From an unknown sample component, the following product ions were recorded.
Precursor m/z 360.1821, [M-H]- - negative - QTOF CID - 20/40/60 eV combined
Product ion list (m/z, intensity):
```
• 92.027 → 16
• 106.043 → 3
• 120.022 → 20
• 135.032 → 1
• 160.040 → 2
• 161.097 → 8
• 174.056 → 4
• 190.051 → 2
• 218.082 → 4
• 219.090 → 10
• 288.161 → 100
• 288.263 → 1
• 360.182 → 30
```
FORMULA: C20H27NO5
SMILES: O=C(O)CCN(C(=O)c1ccc(OC2CCCC2)cc1)C1CCOCC1
